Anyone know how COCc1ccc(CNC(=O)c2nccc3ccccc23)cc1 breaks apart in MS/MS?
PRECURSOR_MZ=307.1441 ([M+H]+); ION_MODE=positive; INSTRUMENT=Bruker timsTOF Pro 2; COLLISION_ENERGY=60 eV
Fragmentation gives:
m/z (Th)	77.039	79.055	91.055	103.055	105.071	119.050	128.050
Height	26	15	100	33	35	77	15
ann	C6H5+	C6H7+	C7H7+	C8H7+	C8H9+	C8H7O+	C9H6N+
CCS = 177.2
